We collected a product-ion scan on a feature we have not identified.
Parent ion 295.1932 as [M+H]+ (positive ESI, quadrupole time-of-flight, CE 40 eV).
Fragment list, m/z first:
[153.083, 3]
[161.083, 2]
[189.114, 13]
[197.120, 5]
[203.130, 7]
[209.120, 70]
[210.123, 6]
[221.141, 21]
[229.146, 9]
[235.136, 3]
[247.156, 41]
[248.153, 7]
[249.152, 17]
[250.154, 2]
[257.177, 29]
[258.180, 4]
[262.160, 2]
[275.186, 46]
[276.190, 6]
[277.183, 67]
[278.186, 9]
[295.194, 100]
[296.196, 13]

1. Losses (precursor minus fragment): H2O (water) to 277.183; FH (hydrogen fluoride) to 275.186
2. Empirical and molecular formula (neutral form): C15H23FN4O
3. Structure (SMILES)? N1(c2cc(N3CCCC(F)C3)ncn2)CCC(C(C)O)C1
